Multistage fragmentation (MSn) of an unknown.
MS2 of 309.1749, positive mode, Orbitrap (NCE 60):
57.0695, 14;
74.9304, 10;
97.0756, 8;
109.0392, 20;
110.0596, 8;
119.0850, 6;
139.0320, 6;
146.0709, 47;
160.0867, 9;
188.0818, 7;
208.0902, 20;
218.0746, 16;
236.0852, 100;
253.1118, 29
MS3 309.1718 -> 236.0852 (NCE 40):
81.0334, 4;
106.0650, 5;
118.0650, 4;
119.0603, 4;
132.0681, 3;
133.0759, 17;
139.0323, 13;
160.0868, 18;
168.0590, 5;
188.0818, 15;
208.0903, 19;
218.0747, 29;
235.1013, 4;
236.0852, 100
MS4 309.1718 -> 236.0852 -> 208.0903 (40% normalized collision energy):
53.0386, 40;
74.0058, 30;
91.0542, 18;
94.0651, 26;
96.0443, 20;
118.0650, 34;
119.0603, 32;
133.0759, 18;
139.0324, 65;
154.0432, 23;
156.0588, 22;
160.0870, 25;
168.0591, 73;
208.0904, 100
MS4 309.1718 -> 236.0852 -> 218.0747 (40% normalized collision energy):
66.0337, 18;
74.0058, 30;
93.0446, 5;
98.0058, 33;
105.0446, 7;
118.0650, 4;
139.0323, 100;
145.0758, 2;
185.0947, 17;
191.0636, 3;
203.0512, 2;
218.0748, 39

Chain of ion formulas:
C15H25N4OS+ -(C4H11N)-> C11H14N3OS+ -(CO)-> C10H14N3S+
C15H25N4OS+ -(C4H11N)-> C11H14N3OS+ -(H2O)-> C11H12N3S+
adduct: [M+H]+
formula: C15H24N4OS
smiles: CSc1nc(C)cc(N2CCC(C(=O)NC(C)(C)C)C2)n1
